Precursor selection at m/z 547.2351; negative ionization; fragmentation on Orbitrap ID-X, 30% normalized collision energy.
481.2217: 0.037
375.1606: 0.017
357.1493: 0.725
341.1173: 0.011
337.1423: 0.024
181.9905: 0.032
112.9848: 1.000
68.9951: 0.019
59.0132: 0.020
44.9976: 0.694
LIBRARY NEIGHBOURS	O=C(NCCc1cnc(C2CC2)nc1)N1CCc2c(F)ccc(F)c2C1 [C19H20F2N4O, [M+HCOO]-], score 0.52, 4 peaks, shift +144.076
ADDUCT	[M+HCOO]-
CANDIDATE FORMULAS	C15H33F6N8O2P (+0.1 ppm), C28H35FO7 (+0.4 ppm), C16H36ClFN10O3S (+0.8 ppm), C16H38N8O6S2 (+2.6 ppm); 123 CHNOPSFCl formulas within 5 ppm
FORMULA	C28H35FO7
FRAGMENTS	481.2217 C28H33O7-, 44.9976 CHO2-
CLASS	Pregnane steroids
NAME	amcinonide
SMILES	CC(=O)OCC(=O)C12OC3(CCCC3)OC1CC1C3CCC4=CC(=O)C=CC4(C)C3(F)C(O)CC12C
